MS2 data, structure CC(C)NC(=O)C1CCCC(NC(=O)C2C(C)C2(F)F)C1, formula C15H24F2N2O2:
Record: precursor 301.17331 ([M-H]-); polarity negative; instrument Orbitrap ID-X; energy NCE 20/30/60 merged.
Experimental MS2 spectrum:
Strong: [124.07623 [C7H10NO-]	176.10745 [C11H14NO-]	261.16012 [C15H21N2O2-]]
Medium: [41.99805 [CNO-]	301.17267 [C15H23F2N2O2-]	253.17167 [C14H22FN2O-]	281.16632 [C15H22FN2O2-]	94.02928 [C5H4NO-]	233.16512 [C14H21N2O-]	51.02348 [C4H3-]	194.11800 [C11H16NO2-]	148.11272 [C10H14N-]]
Weak: [263.10266	209.12879 [C11H17N2O2-]	66.03430 [C4H4N-]]
